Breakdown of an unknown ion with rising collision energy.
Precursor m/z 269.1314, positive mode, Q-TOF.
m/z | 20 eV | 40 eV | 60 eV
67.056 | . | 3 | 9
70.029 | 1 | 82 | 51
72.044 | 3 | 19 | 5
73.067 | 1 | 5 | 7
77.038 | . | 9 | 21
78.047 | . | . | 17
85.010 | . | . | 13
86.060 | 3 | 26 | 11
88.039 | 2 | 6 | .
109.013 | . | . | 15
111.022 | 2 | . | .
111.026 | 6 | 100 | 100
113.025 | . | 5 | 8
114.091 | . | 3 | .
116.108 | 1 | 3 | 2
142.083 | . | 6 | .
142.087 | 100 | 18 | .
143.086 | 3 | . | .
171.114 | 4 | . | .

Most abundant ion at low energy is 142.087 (C7H12NO2+); at high energy it is 111.026 (C6H7S+).
Precursor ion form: [M+H]+
Main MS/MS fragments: 142.087 C7H12NO2+; 111.026 C6H7S+; 109.013 C6H5S+; 86.060 C4H8NO+; 85.010 C4H5S+; 78.047 C6H6+; 72.044 C3H6NO+; 70.029 C3H4NO+
What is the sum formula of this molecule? C13H20N2O2S
Structure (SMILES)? C1(C)C(C)OCCN1C(=O)NCc1sccc1C
